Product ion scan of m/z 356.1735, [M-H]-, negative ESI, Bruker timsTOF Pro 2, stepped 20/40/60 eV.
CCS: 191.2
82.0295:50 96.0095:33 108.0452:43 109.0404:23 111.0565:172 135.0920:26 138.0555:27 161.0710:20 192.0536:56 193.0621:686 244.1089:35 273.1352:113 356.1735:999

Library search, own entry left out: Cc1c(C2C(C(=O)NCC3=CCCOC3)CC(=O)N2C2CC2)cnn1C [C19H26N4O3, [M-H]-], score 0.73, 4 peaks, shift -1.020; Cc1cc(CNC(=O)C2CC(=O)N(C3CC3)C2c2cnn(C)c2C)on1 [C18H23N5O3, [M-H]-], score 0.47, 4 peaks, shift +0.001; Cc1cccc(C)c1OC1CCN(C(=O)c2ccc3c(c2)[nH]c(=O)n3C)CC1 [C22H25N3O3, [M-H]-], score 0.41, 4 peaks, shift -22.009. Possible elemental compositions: C15H24FN5O4 (-1.3 ppm), C18H23N5O3 (+1.9 ppm), C10H27N7O5S (+3.7 ppm), C13H29FN3O5P (-5.9 ppm), C12H28ClN5O5 (+8.1 ppm); 45 CHNOPSFCl formulas within 10 ppm. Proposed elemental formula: C18H23N5O3. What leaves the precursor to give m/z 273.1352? C4H5NO. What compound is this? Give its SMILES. N(Cc1cnc(C)o1)C(=O)C1CC(=O)N(C2CC2)C1c1cnn(C)c1C.
